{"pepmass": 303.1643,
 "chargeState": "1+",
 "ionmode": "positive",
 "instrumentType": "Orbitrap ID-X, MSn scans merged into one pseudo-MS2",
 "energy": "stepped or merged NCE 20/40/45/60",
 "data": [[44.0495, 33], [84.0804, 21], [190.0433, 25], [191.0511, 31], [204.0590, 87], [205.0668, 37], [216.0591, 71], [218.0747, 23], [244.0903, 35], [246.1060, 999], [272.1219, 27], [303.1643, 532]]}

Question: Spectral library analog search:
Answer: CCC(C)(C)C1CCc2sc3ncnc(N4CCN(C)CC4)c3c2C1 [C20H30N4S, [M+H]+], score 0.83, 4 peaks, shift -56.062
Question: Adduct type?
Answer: [M+H]+
Question: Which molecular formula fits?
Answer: C16H22N4S
Question: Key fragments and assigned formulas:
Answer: 246.1060 C13H16N3S+; 216.0591 C11H10N3S+; 204.0590 C10H10N3S+
Question: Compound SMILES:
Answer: CN1CCN(c2ncnc3sc4c(c23)CCCCC4)CC1
